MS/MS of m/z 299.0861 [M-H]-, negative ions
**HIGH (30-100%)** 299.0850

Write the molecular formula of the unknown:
C14H10F2N6
Instrument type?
Orbitrap ID-X
Energy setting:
20% (normalized)
